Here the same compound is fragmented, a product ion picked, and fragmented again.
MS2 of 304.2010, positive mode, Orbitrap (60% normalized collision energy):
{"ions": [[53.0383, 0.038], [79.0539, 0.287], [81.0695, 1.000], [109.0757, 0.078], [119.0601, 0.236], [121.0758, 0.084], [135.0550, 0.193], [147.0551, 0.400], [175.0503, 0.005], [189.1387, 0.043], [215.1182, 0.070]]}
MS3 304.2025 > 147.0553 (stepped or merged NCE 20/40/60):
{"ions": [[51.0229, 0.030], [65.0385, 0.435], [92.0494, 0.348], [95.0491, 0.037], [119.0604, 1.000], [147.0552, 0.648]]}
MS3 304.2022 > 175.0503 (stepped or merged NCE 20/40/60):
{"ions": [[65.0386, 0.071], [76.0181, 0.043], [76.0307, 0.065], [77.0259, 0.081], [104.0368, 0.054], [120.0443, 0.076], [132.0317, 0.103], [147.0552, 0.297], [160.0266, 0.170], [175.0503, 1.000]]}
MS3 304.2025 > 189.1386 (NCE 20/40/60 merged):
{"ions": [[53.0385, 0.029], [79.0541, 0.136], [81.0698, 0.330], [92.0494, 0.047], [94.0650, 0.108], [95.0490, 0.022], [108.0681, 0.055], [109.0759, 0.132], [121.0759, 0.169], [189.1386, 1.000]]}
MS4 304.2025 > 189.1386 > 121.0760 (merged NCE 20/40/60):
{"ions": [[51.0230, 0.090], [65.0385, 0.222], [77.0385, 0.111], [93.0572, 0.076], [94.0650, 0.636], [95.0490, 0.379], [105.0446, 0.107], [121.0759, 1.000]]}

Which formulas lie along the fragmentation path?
C17H26N3O2+ -(C9H19NO)-> C8H7N2O+
C17H26N3O2+ -(C5H9NO2)-> C12H17N2+ -(C5H8)-> C7H9N2+
ADDUCT: [M+H]+
FORMULA: C17H25N3O2
SMILES: CC(O)CCNC(=O)Nc1ccccc1N1CC2CCC1C2
